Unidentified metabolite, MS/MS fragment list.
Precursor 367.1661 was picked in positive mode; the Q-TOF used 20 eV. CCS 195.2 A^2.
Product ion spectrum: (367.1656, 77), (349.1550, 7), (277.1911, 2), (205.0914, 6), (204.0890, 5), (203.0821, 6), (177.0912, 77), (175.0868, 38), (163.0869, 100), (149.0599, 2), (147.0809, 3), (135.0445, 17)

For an [M+H]+ ion, the uncharged species has mass 367.1661 - 1.0073 = 366.1588 Da.
A 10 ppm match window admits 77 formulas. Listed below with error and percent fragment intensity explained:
C14H22N8O2S +0.5 ppm, 100%
C21H22N2O4 +2.4 ppm, 97%
C16H23ClN6O2 +4.7 ppm, 98%
Rather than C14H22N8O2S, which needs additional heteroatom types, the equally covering C21H22N2O4 is selected (+2.4 ppm, RDBE 12).
Main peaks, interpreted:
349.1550 C21H21N2O3+, loss of water (H2O)
177.0912 C11H13O2+, loss of C10H10N2O2
175.0868 C10H11N2O+, loss of C11H12O3
163.0869 C9H11N2O+, loss of C12H12O3
135.0445 C8H7O2+, loss of C13H16N2O2
Each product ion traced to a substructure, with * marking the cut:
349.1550 *c1c(CC(*)(C)C)cccc1OCC(=O)Nc1ccc2c(c1)NC(=O)CC2
177.0912 *COc1cccc2c1OC(C)(C)C2
163.0869 *Nc1ccc2c(c1)NC(=O)CC2
We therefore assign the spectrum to CC1(C)Cc2cccc(OCC(=O)Nc3ccc4c(c3)NC(=O)CC4)c2O1, a compound of formula C21H22N2O4.
